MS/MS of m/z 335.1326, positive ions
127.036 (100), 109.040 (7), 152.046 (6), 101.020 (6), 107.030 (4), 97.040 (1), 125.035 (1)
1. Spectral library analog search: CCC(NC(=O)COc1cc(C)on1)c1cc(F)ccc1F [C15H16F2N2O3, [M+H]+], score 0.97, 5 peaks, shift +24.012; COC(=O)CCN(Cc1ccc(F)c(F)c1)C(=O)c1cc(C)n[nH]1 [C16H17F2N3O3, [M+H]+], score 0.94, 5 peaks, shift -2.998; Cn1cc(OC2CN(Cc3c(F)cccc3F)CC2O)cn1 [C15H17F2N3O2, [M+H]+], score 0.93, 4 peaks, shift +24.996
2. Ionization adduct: [M+H]+
3. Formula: C16H16F2N4O2
4. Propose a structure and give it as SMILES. Cn1ccnc(NC(=O)N(Cc2c(F)cccc2F)C2CC2)c1=O
5. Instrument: Bruker timsTOF Pro 2
6. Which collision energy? 60 eV
7. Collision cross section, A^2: 173.4
